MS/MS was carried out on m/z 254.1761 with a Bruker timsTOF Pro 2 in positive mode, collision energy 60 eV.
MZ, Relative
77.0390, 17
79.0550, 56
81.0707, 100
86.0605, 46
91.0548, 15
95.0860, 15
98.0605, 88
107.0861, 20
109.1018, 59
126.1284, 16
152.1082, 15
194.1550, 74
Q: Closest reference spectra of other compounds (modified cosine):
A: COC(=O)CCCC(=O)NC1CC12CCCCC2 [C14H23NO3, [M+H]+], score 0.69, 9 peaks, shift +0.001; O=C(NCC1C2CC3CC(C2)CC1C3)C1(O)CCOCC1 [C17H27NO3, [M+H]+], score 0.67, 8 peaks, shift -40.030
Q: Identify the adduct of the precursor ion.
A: [M+H]+
Q: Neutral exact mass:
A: 253.1678
Q: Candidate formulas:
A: C11H24FNO4 (-0.4 ppm), C7H23N7OS (+1.4 ppm), C14H23NO3 (+4.1 ppm), C12H20FN5 (-5.7 ppm), C8H24N5O2P (+8.1 ppm); 7 CHNOPSFCl formulas within 10 ppm
Q: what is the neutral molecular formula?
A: C14H23NO3
Q: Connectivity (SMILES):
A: O(C)C(=O)CCCC(=O)N1CCC2(CCCC2)C1
